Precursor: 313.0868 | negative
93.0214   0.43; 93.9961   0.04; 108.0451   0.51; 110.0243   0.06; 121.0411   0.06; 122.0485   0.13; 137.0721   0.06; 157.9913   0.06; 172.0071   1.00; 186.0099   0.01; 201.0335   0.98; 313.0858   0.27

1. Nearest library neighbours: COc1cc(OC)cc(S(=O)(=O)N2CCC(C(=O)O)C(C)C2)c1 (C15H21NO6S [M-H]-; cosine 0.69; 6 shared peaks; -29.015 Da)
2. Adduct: [M-H]-
3. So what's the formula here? C13H18N2O5S
4. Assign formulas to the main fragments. 201.0335 C7H9N2O3S-; 172.0071 C6H6NO3S-; 157.9913 C5H4NO3S-; 108.0451 C6H6NO-; 93.9961 CH4NO2S-
5. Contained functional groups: carboxylic acid, methoxy, sulfonamide, pyridine
6. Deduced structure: OC(=O)C1(N(C)S(=O)(=O)c2cncc(OC)c2)CCCC1
7. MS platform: Bruker timsTOF Pro 2
8. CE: 20/40/60 eV combined
9. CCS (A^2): 164.7
